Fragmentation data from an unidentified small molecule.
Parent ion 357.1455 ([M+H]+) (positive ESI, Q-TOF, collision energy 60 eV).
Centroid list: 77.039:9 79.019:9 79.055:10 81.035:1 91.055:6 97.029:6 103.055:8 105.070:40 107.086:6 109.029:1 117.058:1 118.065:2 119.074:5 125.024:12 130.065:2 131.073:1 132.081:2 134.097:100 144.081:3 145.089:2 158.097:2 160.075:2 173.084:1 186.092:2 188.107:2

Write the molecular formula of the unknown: C19H20N2O5
Functional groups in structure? carboxylic acid; amide; lactam; benzene ring; furan
Write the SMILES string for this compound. Cc1cccc(N2CC(C(=O)NCc3ccc(C(=O)O)o3)CC2=O)c1C
